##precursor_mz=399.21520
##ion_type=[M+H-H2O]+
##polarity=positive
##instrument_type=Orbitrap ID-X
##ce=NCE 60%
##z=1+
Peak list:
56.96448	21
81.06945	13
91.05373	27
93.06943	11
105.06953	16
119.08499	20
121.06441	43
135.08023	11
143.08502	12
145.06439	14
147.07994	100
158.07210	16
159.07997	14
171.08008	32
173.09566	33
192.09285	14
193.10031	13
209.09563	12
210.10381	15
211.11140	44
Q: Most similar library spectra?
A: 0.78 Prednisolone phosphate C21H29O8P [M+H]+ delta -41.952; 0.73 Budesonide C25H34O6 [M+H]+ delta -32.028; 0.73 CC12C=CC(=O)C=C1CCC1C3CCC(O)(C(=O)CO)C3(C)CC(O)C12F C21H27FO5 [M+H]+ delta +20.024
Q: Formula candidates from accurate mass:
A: C24H32O6 (-3.4 ppm), C20H28F4N4O (-3.5 ppm), C15H34FN4O6P (-3.6 ppm); 47 CHNOPSFCl formulas within 5 ppm
Q: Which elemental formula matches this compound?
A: C24H32O6
Q: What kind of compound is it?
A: Lipids and lipid-like molecules > Steroids and steroid derivatives > Hydroxysteroids
Q: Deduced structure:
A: C1=C2CCC3C(C(O)CC4(C)C3CC3OC(C)(C)OC34C(=O)CO)C2(C)C=CC1=O
Q: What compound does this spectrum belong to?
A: Desonide
